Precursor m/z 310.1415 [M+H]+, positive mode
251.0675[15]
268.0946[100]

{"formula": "C15H15N7O", "smiles": "CC(C)n1nc(-c2ccc3oc(N)nc3c2)c2c(N)ncnc21", "name": "Sapanisertib", "instrument": "Orbitrap ID-X", "collision_energy": "NCE 45"}
